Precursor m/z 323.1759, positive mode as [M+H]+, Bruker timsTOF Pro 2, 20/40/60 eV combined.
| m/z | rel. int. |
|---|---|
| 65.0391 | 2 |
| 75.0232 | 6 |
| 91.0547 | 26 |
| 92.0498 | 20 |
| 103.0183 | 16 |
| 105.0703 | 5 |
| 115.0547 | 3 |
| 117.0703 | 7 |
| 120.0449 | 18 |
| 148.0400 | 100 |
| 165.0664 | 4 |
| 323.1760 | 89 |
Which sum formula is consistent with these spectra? C20H22N2O2
Structure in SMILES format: CC1(c2ccccc2)CCCN(C(=O)c2cccc(C(N)=O)c2)C1
